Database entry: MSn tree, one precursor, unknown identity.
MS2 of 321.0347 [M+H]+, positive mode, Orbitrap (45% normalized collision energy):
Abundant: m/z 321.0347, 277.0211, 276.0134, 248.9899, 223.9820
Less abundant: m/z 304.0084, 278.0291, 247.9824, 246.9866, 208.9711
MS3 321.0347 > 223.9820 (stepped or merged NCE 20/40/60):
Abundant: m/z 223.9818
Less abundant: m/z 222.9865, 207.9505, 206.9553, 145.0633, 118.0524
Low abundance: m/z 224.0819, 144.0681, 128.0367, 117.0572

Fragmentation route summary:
C13H14BrN4O+ -(C5H7NO)-> C8H7BrN3+
Provide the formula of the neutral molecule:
C13H13BrN4O
Output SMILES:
NC(=O)C1CCCN1c1ncnc2ccc(Br)cc12
